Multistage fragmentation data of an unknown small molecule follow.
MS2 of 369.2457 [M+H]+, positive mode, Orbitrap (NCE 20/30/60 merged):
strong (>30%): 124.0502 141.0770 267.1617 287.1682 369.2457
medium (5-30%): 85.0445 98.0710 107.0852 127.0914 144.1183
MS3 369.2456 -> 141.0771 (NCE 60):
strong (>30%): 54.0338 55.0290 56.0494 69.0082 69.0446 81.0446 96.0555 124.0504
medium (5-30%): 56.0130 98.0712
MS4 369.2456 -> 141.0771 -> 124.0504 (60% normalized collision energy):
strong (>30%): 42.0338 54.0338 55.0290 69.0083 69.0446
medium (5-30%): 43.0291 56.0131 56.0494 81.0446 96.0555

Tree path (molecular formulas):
C19H31F2N4O+ -(C14H22F2)-> C5H9N4O+ -(H3N)-> C5H6N3O+
Formula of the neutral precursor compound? C19H30F2N4O
SMILES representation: Cc1cn(C2CCCCC2)nc1NC(=O)NC(C)C1CCC(F)(F)CC1
